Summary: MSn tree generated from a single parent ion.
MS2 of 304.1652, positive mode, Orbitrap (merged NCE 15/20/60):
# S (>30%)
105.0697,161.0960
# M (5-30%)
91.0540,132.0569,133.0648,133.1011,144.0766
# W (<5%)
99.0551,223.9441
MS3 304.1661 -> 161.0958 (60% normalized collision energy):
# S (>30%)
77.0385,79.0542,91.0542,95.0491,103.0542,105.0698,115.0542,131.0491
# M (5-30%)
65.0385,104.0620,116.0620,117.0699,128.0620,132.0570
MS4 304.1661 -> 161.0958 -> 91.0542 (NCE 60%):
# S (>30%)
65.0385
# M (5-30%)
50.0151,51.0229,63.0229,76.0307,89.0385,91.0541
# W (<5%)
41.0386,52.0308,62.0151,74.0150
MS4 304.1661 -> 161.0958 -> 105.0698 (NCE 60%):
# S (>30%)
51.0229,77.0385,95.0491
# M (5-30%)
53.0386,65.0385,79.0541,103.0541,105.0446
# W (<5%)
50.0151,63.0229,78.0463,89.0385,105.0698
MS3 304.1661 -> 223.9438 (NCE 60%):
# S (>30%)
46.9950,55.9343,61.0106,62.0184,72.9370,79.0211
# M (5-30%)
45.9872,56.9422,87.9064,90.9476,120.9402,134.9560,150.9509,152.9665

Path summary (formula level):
C16H22N3O3+ -(C5H9N3O2)-> C11H13O+ -(C4H6O)-> C7H7+
C16H22N3O3+ -(C5H9N3O2)-> C11H13O+ -(C3H4O)-> C8H9+
1. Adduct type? [M+H]+
2. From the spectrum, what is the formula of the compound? C16H21N3O3
3. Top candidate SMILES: c12cccc(CC)c1OCCC2NC(=O)N1CCNC(=O)C1
